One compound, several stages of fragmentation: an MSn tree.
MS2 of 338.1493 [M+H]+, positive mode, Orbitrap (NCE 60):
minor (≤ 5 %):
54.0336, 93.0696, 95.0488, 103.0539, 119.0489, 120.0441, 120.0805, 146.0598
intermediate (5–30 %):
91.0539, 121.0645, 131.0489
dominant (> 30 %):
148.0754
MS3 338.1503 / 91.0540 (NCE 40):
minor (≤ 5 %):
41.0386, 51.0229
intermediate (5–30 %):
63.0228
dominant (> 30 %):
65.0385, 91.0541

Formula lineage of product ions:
C19H20N3O3+, minus C12H13N3O3 gives C7H7+
Formula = C19H19N3O3
Smiles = COc1cc(-c2noc(C3NCCOc4ccccc43)n2)ccc1C
